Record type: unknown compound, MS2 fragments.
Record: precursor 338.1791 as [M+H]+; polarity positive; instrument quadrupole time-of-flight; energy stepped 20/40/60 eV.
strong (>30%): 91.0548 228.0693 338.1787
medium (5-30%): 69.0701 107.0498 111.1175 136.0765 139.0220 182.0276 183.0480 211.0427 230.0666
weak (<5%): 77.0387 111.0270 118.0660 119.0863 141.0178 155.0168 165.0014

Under [M+H]+, neutral M equals 338.1791 - 1.0073 = 337.1718 Da.
Searched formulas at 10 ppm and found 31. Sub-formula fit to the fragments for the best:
C18H27NO3S +2.0 ppm, 94%
C13H28ClN5OS +4.5 ppm, 60%
C19H20FN5 +4.6 ppm, 75%
C12H28N5O2PS +5.0 ppm, 92%
Fragment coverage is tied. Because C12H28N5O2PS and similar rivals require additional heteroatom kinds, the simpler C18H27NO3S is chosen (+2.0 ppm; RDBE 6).
Fragment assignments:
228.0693 C10H14NO3S+, loss of C8H14
139.0220 C7H7OS+, loss of C11H21NO2
136.0765 C8H10NO+, loss of C10H18O2S
111.1175 C8H15+, loss of C10H13NO3S
107.0498 C7H7O+, loss of C11H21NO2S
91.0548 C7H7+, loss of C11H21NO3S; benzyl/tropylium
69.0701 C5H9+, loss of C13H19NO3S
Fragment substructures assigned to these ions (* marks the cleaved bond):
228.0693 *NC(=O)Cc1ccc(S(=O)(=O)CC)cc1
111.1175 *C1C(C)CCCC1C
91.0548 *Cc1ccc(*)cc1
Record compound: N-(2,6-dimethylcyclohexyl)-2-[4-(ethanesulfonyl)phenyl]acetamide [C18H27NO3S] CCS(=O)(=O)c1ccc(CC(=O)NC2C(C)CCCC2C)cc1
